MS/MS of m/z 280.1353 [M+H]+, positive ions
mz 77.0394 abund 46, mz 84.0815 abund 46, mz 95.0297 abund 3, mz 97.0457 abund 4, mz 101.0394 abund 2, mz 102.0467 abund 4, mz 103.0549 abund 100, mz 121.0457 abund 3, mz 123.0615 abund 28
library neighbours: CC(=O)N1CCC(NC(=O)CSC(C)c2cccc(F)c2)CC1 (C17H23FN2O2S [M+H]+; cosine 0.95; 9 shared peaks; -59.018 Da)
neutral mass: 279.1271
formula: C15H18FNO3
rdbe: 7
name: 1-[2-(2-fluorophenyl)propanoyl]piperidine-2-carboxylic acid
smiles: CC(C(=O)N1CCCCC1C(=O)O)c1ccccc1F
instrument: Bruker timsTOF Pro 2
collision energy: 60 eV
ccs: 157.9
